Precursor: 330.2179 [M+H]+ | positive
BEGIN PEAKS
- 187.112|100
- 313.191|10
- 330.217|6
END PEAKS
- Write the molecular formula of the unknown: C19H27N3O2
- Losses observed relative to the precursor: H3N (ammonia) to 313.191
- Structural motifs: amide; urea; benzene ring; piperidine
- Connectivity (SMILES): NC(=O)N1CCC(NC(=O)c2ccc(C3CCCCC3)cc2)CC1
- Instrument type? Bruker timsTOF Pro 2
- Which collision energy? 20 eV
- Collision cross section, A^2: 189.3
